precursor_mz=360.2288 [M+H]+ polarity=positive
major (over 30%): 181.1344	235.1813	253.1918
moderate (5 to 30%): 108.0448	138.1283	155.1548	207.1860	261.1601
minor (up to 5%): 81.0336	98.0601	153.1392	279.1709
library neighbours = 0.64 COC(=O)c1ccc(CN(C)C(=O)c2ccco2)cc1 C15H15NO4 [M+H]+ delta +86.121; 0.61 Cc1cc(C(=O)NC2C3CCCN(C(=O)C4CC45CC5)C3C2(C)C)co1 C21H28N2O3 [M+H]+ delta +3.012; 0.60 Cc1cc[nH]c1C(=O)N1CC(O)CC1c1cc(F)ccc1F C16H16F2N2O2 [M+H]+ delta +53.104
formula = C20H29N3O3
fragments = 261.1601 C15H21N2O2+, 253.1918 C14H25N2O2+, 235.1813 C14H23N2O+, 207.1860 C13H23N2+, 181.1344 C10H17N2O+, 155.1548 C9H19N2+, 138.1283 C9H16N+, 108.0448 C6H6NO+
smiles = Cc1cc[nH]c1C(=O)N1CCC2(CC1)CC(C)N(C(=O)C1CC(O)C1)C2
instrument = Bruker timsTOF Pro 2
collision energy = 40 eV
ccs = 189.3
